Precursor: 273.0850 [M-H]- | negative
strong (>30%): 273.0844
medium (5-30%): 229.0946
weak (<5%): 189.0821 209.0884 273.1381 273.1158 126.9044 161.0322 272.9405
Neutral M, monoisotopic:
274.0929
Empirical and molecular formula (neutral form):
C12H13F3N2O2
Note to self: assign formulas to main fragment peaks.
229.0946 C11H12F3N2-
From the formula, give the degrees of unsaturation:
6
Inferred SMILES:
O=C(O)C1CCN(c2ccc(C(F)(F)F)cn2)CC1
Which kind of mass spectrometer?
Orbitrap ID-X
CE:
20% (normalized)
